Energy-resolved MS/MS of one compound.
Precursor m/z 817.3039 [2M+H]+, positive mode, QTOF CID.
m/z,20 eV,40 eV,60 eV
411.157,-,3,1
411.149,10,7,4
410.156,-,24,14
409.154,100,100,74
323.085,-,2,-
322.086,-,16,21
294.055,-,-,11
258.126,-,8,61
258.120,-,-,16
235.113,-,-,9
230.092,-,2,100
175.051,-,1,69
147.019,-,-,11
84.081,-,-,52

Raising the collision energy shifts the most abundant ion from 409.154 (C18H25N4O5S+) to 230.092 (C12H12N3O2+).
fragments: 409.154 C18H25N4O5S+; 230.092 C12H12N3O2+; 147.019 C7H3N2O2+; 84.081 C5H10N+
formula: C18H24N4O5S
smiles: CCc1noc2ncc(C(=O)N3CCCC(S(=O)(=O)N4CCOCC4)C3)cc12
